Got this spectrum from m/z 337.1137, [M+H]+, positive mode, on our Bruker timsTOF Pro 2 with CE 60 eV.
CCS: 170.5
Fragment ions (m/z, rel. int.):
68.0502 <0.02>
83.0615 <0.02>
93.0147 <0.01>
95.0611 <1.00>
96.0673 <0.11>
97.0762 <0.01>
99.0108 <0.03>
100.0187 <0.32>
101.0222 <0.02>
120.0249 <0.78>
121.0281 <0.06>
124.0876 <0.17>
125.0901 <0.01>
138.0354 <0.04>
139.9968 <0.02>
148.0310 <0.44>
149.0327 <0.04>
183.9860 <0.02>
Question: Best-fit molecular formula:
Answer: C15H17FN4O2S
Question: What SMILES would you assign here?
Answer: CCCN(Cc1cnn(C)c1)S(=O)(=O)c1cccc(F)c1C#N
Question: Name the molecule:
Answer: 2-cyano-3-fluoro-N-[(1-methyl-1H-pyrazol-4-yl)methyl]-N-propylbenzene-1-sulfonamide
